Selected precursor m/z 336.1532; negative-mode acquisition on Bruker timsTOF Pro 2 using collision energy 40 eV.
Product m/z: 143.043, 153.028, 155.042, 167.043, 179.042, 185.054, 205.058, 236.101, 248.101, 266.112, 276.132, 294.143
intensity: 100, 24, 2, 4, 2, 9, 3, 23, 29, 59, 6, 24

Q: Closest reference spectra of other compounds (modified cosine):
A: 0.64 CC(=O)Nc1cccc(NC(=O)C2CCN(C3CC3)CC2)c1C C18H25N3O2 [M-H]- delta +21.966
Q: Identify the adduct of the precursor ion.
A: [M-H]-
Q: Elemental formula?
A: C17H21F2N3O2
Q: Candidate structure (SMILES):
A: CC(=O)Nc1cc(F)c(F)cc1NC(=O)C1CCN(C2CC2)CC1
Q: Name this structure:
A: 1-cyclopropyl-N-(2-acetamido-4,5-difluorophenyl)piperidine-4-carboxamide
